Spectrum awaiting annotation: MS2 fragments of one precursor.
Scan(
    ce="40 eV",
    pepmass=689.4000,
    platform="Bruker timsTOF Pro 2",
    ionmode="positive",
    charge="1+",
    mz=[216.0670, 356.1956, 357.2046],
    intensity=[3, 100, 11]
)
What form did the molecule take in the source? [2M+Na]+
Neutral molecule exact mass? 333.2052
Formula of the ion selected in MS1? C36H54N6NaO6+
Key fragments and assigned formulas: 356.1956 C18H27N3NaO3+; 216.0670 C12H10NO3+
What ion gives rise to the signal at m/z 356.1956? C18H27N3NaO3+
Proposed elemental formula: C18H27N3O3
Calc. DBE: 7
Identify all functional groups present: methoxy, tertiary amine, urea, benzene ring, pyrrolidine
Structure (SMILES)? COc1ccc(OCCNC(=O)N2CCC(N3CCCC3)C2)cc1
